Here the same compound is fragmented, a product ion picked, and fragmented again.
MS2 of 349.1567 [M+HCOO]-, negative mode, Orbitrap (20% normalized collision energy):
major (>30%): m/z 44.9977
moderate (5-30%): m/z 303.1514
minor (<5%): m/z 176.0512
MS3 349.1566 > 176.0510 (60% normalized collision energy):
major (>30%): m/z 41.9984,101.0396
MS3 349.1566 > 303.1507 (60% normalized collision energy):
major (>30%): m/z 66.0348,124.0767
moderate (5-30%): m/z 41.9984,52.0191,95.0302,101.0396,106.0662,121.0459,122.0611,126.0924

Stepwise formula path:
C18H22FN2O4- -(CH2O2)-> C17H20FN2O2-
Suggest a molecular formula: C17H21FN2O2. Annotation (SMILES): C1CC2C(CO)CC1N2C(=O)NC1CC1c1cccc(F)c1.
